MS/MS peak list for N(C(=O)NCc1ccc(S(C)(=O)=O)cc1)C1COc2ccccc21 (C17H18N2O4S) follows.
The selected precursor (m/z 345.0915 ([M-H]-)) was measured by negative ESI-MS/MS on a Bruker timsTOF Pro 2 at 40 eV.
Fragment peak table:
78.9867 36
93.0322 37
93.0345 91
119.0496 425
133.0525 237
134.0663 29
154.0092 999
169.0332 926
180.0142 106
181.0205 370
196.0426 797
209.0389 42
CCS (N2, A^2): 177.1
